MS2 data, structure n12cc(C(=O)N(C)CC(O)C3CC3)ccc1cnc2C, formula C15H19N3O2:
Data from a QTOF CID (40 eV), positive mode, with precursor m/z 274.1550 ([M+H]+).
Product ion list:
abundant, above 30% of base peak: [92.0504,132.0690]
less abundant, 5-30%: [94.0660,106.0662,119.0374,120.0446,121.0769,131.0616,134.0843,159.0560,161.0721,274.1561]
CCS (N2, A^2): 169.0
